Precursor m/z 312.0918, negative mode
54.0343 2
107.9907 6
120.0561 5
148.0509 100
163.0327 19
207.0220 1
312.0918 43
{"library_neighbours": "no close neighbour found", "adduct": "[M-H]-", "candidate_formulas": "C11H20FNO6S (-1.5 ppm), C7H16F5N5OS (-1.6 ppm), C15H15N5OS (-2.1 ppm), C9H20ClN5O3S (+4.9 ppm); 22 CHNOPSFCl formulas within 5 ppm", "formula": "C15H15N5OS", "fragments": "163.0327 C8H7N2S-; 148.0509 C7H6N3O-; 120.0561 C6H6N3-", "groups": "amide; thiophene; pyrazole; pyrimidine", "smiles": "Cc1cc(CNC(=O)c2cc(-c3cccs3)nn2C)ncn1", "instrument": "Orbitrap ID-X", "collision_energy": "NCE 20"}
